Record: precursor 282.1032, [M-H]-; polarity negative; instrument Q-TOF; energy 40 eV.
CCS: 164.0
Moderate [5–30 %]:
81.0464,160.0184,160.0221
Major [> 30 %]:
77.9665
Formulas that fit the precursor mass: C11H17N5O2S (+0.6 ppm), C13H18ClN3O2 (+6.1 ppm), C18H18ClN (-8.1 ppm), C13H15F2N3O2 (-9.7 ppm); 22 CHNOPSFCl formulas within 10 ppm
What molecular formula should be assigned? C11H17N5O2S
Can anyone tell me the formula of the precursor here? C11H16N5O2S-
For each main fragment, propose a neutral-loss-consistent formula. 160.0184 C4H6N3O2S-; 81.0464 C4H5N2-; 77.9665 NO2S-
Suggested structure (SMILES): Cc1nn(C)c(C)c1CNS(=O)(=O)c1cnn(C)c1
Name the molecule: 1-methyl-N-[(1,3,5-trimethyl-1H-pyrazol-4-yl)methyl]-1H-pyrazole-4-sulfonamide
